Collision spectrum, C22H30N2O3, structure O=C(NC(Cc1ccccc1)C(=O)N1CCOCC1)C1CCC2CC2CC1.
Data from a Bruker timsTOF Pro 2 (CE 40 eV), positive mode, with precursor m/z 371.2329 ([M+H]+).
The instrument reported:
strong (>30%): 120.081 [C8H10N+]
medium (5-30%): 67.054 [C5H7+] 88.076 [C4H10NO+] 109.102 [C8H13+]
weak (<5%): 103.054 [C8H7+] 137.096 [C9H13O+]
Collision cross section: 193.6
